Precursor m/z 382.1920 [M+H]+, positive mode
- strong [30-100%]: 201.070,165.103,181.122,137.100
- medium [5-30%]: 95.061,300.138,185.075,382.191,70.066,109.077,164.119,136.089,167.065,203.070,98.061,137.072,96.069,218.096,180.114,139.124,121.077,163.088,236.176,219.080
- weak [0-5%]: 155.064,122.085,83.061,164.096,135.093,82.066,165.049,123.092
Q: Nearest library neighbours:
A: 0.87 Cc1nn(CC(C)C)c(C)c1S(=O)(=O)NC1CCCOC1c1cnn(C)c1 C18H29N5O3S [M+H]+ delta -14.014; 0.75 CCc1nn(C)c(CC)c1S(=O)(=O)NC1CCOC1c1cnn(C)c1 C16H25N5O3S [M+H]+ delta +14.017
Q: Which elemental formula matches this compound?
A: C17H27N5O3S
Q: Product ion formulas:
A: 300.138 C13H22N3O3S+, 185.075 C8H13N2OS+, 165.103 C9H13N2O+, 95.061 C5H7N2+, 70.066 C4H8N+
Q: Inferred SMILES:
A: CCc1nn(C)c(CC)c1S(=O)(=O)NC1CCCOC1c1cnn(C)c1
Q: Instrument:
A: Bruker timsTOF Pro 2
Q: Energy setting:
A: 20/40/60 eV combined
Q: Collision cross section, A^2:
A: 190.2
